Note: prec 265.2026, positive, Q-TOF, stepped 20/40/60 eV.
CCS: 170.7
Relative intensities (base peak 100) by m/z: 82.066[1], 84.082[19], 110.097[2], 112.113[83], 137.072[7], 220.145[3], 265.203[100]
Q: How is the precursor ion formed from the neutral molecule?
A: [M+H]+
Q: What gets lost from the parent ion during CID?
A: C2H7N (dimethylamine or ethylamine) to 220.145
Q: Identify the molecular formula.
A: C14H24N4O
Q: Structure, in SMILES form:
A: CCN1CCCC(NC(=O)c2cc(C(C)C)[nH]n2)C1
